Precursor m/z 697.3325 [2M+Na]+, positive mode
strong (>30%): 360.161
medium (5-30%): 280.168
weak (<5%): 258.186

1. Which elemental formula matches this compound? C18H27NO3S
2. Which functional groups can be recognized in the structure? amide; sulfone; benzene ring
3. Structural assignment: CC(C)(CC(=O)NC1CCCCC1S(C)(=O)=O)c1ccccc1
4. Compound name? N-[(1R,2R)-2-methanesulfonylcyclohexyl]-3-methyl-3-phenylbutanamide
5. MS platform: Bruker timsTOF Pro 2
6. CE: 60 eV
7. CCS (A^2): 256.5
